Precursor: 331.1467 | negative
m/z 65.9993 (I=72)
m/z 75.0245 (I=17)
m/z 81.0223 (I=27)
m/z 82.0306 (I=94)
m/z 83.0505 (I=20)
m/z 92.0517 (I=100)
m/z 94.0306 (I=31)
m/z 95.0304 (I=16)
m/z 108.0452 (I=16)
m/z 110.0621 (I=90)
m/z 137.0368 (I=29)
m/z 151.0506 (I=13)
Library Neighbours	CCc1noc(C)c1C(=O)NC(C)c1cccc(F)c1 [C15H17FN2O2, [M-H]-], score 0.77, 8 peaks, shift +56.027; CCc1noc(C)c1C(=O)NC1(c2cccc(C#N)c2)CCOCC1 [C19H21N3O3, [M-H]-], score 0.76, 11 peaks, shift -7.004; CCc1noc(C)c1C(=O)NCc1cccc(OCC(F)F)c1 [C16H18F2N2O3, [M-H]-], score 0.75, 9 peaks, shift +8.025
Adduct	[M-H]-
Neutral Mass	332.1536
Formula	C18H21FN2O3
Fragments	151.0506 C7H7N2O2-; 108.0452 C6H6NO-; 95.0304 C6H4F-; 83.0505 C5H7O-; 81.0223 C4H3NO-; 75.0245 C6H3-
Smiles	CCc1noc(C)c1C(=O)NC1(c2cccc(F)c2)CCOCC1
Instrument	Bruker timsTOF Pro 2
Collision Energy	60 eV
Ccs	176.8
